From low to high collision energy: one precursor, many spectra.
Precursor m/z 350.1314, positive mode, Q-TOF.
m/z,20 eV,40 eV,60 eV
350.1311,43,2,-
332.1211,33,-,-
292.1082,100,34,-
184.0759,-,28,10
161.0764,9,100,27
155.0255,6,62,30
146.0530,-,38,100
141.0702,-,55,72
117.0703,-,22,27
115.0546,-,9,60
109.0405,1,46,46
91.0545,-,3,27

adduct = [M+H]+
fragments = 332.1211 C17H16F2N3O2+; 292.1082 C17H14N3O2+; 184.0759 C12H10NO+; 161.0764 C11H10F+; 141.0702 C11H9+; 117.0703 C9H9+; 115.0546 C9H7+; 91.0545 C7H7+
formula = C17H17F2N3O3
smiles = Cn1ncc(C(=O)O)c1C(=O)NCC1(c2ccccc2)CC(F)(F)C1
